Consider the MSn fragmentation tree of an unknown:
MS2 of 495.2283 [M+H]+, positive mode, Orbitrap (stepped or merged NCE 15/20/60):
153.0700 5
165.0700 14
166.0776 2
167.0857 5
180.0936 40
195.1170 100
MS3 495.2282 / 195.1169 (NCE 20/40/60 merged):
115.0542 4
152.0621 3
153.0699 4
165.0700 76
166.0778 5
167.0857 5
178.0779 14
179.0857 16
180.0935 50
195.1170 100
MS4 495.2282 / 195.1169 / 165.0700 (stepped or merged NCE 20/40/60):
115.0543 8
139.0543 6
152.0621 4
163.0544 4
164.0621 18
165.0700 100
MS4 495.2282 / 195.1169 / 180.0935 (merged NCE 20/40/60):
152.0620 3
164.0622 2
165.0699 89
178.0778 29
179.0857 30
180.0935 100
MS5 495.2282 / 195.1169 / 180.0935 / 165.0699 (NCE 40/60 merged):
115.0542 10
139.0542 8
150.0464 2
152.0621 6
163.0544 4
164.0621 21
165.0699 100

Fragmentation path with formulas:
C31H31N2O4+, minus C16H16N2O4 gives C15H15+, minus C2H6 gives C13H9+
C31H31N2O4+, minus C16H16N2O4 gives C15H15+, minus CH3 gives C14H12+, minus CH3 gives C13H9+
1. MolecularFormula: C31H30N2O4
2. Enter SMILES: Cc1ccc(C(NC(=O)Cc2ccc3oc(C(O)c4c(C)noc4C)cc3c2)c2ccccc2)c(C)c1
